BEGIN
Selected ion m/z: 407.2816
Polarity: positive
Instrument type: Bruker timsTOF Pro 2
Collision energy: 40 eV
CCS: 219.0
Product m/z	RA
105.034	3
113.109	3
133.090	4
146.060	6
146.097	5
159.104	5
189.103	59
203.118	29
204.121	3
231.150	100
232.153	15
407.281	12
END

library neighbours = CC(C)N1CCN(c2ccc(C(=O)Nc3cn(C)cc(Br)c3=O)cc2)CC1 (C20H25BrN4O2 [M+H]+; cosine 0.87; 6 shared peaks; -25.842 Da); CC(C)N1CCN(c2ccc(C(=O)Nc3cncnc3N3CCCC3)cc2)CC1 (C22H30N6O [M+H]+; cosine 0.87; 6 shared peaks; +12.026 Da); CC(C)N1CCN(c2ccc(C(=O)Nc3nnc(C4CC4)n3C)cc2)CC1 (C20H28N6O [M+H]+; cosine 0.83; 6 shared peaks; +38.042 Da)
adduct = [M+H]+
candidate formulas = C17H36ClFN8 (+1.9 ppm), C25H34N4O (+2.6 ppm), C22H38N4OS (-5.7 ppm), C22H44ClO2P (-6.0 ppm), C25H39FOS (+9.3 ppm); 33 CHNOPSFCl formulas within 10 ppm
formula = C25H34N4O
fragments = 231.150 C14H19N2O+, 203.118 C12H15N2O+, 189.103 C11H13N2O+
diagnostic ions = 105.034 = benzoyl
smiles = CC(C)N1CCN(c2ccc(C(=O)N3CCN(C)CC3c3ccccc3)cc2)CC1
name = 4-methyl-2-phenyl-1-{4-[4-(propan-2-yl)piperazin-1-yl]benzoyl}piperazine
